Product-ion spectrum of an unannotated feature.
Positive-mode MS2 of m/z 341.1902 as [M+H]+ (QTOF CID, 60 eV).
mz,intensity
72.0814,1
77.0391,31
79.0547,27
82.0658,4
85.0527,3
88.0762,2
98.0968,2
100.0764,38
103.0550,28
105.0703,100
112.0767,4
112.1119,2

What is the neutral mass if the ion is [M+H]+? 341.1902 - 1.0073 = 340.1829 Da.
Taking C17H28N2O3S from the 40 candidates at 10 ppm (+2.5 ppm error, RDBE 5).
Formulas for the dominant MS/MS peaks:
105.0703 C8H9+, loss of C9H20N2O3S
103.0550 C8H7+, loss of C9H22N2O3S
100.0764 C5H10NO+, loss of C12H19NO2S; methylene-morpholinium
79.0547 C6H7+, loss of C11H22N2O3S
77.0391 C6H5+, loss of C11H24N2O3S; phenyl
Assign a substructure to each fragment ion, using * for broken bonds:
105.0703 *c1ccc(C)c(C)c1
103.0550 *c1ccc(C)c(C)c1
All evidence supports C17H28N2O3S with the connectivity Cc1ccc(S(=O)(=O)NCC2CN(CC(C)C)CCO2)cc1C.
A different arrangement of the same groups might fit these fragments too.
